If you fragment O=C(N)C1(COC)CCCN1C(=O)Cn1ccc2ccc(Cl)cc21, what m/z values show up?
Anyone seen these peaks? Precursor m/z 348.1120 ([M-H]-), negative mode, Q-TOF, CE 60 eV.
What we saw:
Big peaks (30-100%): 150.011 [C8H5ClN-]	190.007 [C10H5ClNO-]. Mid-size peaks (5-30%): 82.067 [C5H8N-]	157.099 [C7H13N2O2-]	183.076 [C8H11N2O3-]	189.023 [C10H6ClN2-]. Small peaks (0-5%): 80.051 [C5H6N-].
Collision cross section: 180.7
